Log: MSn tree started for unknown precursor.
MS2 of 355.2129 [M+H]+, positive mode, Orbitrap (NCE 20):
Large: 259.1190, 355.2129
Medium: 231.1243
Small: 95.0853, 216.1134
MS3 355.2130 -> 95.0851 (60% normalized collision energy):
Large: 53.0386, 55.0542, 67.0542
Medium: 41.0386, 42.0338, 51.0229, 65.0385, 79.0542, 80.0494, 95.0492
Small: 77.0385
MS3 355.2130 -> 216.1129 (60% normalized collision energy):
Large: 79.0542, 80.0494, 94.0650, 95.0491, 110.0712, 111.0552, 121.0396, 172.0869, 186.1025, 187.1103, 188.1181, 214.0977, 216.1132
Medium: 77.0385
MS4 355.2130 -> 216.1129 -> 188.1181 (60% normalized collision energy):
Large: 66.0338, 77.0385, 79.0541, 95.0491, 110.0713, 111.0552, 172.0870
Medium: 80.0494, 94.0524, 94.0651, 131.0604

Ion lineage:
C20H27N4O2+ -(C13H16N4O2)-> C7H11+
C20H27N4O2+ -(C8H13NO)-> C12H14N3O+ -(CO)-> C11H14N3+
FORMULA: C20H26N4O2
SMILES: O=C(C1CCCC2CC21)N1CCC2(C1)CN(c1ncc3c(n1)COC3)C2
